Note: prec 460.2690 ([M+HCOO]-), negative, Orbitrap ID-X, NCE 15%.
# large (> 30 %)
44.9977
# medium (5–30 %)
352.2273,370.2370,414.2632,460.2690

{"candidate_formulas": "C18H34FN7O3 (+0.2 ppm), C20H37F4NO3 (-0.4 ppm), C25H37NO4 (-3.5 ppm), C21H41N3OS2 (+4.1 ppm); 18 CHNOPSFCl formulas within 5 ppm", "formula": "C25H37NO4", "fragments": "414.2632 C25H36NO4-, 370.2370 C23H32NO3-, 352.2273 C23H30NO2-", "rdbe": "8", "class": "Eicosanoids", "smiles": "CCNC(=O)CCCC=CCC1C(O)CC(O)C1C=CC(O)CCc1ccccc1", "name": "Bimatoprost"}
